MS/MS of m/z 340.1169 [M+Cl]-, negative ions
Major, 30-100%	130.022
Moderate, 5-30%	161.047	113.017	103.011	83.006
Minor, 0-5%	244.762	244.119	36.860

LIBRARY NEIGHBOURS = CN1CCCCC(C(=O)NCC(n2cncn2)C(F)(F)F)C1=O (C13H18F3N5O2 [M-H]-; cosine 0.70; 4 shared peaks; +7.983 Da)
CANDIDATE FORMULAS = C14H27NO2S2 (-2.7 ppm), C12H18F3N5O (+3.8 ppm), C14H19N5O3 (-4.2 ppm), C11H20FN5O4 (-8.0 ppm), C17H23NO2S (+8.4 ppm); 20 CHNOPSFCl formulas within 10 ppm
FORMULA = C12H18F3N5O
FRAGMENTS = 130.022 C4H2F2N3-
GROUPS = amide; secondary amine; piperidine; trifluoromethyl
NAME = (2R,3R)-2-methyl-N-[3,3,3-trifluoro-2-(1H-1,2,4-triazol-1-yl)propyl]piperidine-3-carboxamide
SMILES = C1CCNC(C)C1C(=O)NCC(n1cncn1)C(F)(F)F
INSTRUMENT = Bruker timsTOF Pro 2
COLLISION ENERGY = 40 eV
CCS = 169.7
